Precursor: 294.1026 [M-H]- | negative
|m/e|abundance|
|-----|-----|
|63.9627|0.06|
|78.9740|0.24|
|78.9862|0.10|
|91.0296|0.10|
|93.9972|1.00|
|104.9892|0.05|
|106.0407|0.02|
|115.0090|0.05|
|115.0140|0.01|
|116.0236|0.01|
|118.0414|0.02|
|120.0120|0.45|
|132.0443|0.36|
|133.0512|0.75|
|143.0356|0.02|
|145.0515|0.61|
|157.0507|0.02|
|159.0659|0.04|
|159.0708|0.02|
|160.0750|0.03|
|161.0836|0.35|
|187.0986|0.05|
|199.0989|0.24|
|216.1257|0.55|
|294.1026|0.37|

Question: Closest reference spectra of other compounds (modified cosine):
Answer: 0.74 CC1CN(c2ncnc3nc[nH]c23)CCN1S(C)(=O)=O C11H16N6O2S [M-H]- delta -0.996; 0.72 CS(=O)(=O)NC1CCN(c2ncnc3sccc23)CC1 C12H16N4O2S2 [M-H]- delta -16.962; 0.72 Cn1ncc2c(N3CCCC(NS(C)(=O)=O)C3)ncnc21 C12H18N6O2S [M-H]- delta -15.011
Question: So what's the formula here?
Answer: C12H17N5O2S
Question: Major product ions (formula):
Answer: 145.0515 C7H5N4-, 133.0512 C6H5N4-, 93.9972 CH4NO2S-
Question: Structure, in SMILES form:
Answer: CS(=O)(=O)NC1CCN(c2ncnc3[nH]ccc23)CC1
Question: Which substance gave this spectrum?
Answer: N-(1-{7H-pyrrolo[2,3-d]pyrimidin-4-yl}piperidin-4-yl)methanesulfonamide
Question: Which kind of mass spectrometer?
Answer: Bruker timsTOF Pro 2
Question: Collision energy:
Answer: 40 eV
Question: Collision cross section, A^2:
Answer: 170.9
